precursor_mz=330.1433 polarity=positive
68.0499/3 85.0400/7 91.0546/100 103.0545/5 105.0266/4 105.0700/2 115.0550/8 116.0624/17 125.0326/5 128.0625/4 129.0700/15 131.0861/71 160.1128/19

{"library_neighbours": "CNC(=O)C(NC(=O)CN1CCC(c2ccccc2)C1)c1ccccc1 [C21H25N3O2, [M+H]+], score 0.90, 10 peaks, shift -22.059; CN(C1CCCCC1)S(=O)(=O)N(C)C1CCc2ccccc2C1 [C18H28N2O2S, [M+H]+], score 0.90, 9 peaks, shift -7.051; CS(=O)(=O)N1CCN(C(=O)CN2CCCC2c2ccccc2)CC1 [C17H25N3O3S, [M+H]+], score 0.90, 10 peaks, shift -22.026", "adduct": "[M+H]+", "formula": "C15H18F3N3O2", "smiles": "N(C(=O)CN1CCC(c2ccccc2)C1)C(=O)NCC(F)(F)F", "instrument": "Bruker timsTOF Pro 2", "collision_energy": "60 eV", "ccs": "179.5"}
